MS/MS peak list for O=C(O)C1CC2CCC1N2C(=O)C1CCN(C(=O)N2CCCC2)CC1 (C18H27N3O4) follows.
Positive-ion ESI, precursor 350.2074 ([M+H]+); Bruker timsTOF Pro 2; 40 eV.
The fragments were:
• 79.0542, int 9 (C6H7+)
• 80.0493, int 11 (C5H6N+)
• 81.0699, int 8 (C6H9+)
• 84.0808, int 12 (C5H10N+)
• 98.0600, int 42 (C5H8NO+)
• 110.0598, int 12 (C6H8NO+)
• 112.0758, int 63 (C6H10NO+)
• 124.0759, int 100 (C7H10NO+)
• 128.0705, int 9 (C6H10NO2+)
• 142.0865, int 16 (C7H12NO2+)
• 150.0917, int 6 (C9H12NO+)
• 155.0815, int 8 (C7H11N2O2+)
• 217.1337, int 18 (C13H17N2O+)
• 235.1443, int 16 (C13H19N2O2+)
• 236.1282, int 7 (C13H18NO3+)
• 279.1341, int 10 (C14H19N2O4+)
CCS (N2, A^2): 179.4
